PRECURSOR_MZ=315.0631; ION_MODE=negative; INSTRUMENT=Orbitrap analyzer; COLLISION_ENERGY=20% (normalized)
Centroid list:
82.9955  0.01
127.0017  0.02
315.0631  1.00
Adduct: [M-H]-
Formula: C16H16N2OS2
Precursor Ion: C16H15N2OS2-
Smiles: CCCCc1ccc2nc(NC(=O)c3cccs3)sc2c1
